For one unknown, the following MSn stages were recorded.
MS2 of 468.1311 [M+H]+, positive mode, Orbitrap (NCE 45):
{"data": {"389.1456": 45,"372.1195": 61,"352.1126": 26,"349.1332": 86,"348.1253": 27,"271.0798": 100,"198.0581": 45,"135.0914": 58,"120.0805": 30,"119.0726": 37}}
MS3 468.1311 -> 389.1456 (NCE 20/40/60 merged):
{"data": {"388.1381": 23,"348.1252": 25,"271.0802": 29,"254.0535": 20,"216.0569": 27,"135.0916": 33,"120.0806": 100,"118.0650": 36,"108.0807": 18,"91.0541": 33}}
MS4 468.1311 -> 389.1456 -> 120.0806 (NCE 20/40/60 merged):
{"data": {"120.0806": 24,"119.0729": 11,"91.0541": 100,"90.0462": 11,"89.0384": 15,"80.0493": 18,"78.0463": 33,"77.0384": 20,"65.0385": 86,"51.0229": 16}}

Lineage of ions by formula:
C20H21F3N5O3S+ -(CH3O2S)-> C19H18F3N5O+ -(C11H8F3N4O)-> C8H10N+
1. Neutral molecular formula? C20H20F3N5O3S
2. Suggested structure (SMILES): CN(c1cccc(CNc2nc(Nc3ccc(O)cc3)ncc2C(F)(F)F)c1)S(C)(=O)=O
